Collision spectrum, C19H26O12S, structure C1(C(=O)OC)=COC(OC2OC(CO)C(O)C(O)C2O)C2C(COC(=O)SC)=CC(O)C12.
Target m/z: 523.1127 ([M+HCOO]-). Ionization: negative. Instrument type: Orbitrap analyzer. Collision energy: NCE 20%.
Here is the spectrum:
abundant, 30-100%: [44.998 [CHO2-] 385.113 [C17H21O10-]]
less abundant, 5-30%: [71.013 [C3H3O2-] 89.024 [C3H5O3-] 161.045 [C6H9O5-] 179.055 [C6H11O6-] 223.060 [C11H11O5-] 241.071 [C11H13O6-] 315.053 [C13H15O7S-] 353.087 [C16H17O9-] 429.103 [C18H21O12-] 523.112]
